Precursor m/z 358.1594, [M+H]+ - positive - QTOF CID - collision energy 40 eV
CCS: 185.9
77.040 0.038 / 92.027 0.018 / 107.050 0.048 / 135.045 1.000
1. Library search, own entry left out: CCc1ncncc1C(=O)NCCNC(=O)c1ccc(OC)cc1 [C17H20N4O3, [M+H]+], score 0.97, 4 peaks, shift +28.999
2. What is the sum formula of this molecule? C19H23N3O2S
3. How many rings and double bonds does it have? 10
4. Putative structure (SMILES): COc1ccc(C(=O)N(Cc2nccs2)C2CC23CCNCC3)cc1
5. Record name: N-{6-azaspiro[2.5]octan-1-yl}-4-methoxy-N-[(1,3-thiazol-2-yl)methyl]benzamide
